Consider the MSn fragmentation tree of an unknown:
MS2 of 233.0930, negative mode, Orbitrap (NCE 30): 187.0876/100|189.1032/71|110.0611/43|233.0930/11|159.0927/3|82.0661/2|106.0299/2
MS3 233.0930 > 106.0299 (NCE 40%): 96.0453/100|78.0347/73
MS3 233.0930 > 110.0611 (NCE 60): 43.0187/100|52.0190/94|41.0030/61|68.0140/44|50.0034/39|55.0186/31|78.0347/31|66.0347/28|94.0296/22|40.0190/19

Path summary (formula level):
C12H13N2O3- -(C6H9NO2)-> C6H4NO-
C12H13N2O3- -(C6H5NO2)-> C6H8NO-
Question: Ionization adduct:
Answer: [M-H]-
Question: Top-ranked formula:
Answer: C12H14N2O3
Question: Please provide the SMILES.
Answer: O=C(O)C1CCCCN1C(=O)c1cccnc1
